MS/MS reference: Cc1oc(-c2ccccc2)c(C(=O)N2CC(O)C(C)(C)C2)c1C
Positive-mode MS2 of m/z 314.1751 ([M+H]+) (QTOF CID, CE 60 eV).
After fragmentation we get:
#Peak m/z, relative abundance
199.076, 17
171.081, 7
143.086, 18
128.062, 24
127.055, 5
105.034, 100
86.024, 5
81.071, 4
81.058, 3
80.051, 5
79.055, 7
77.039, 48
